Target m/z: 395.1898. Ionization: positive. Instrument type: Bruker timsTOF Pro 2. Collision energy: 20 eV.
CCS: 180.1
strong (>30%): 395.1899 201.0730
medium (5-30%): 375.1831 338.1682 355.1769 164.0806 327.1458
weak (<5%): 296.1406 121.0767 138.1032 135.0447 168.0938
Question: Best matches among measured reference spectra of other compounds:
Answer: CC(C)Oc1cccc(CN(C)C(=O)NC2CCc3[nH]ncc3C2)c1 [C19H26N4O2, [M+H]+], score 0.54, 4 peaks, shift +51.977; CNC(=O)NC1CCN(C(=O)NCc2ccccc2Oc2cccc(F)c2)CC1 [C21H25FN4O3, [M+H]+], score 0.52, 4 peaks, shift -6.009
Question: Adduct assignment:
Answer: [M+H]+
Question: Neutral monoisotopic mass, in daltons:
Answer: 394.1816
Question: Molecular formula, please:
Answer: C19H24F2N4O3
Question: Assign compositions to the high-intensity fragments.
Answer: 375.1831 C19H24FN4O3+, 355.1769 C19H23N4O3+, 201.0730 C10H11F2O2+
Question: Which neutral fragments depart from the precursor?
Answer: FH (hydrogen fluoride) to 375.1831
Question: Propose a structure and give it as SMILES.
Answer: CCOc1cc(CN(C)C(=O)NC2CCc3[nH]ncc3C2)ccc1OC(F)F
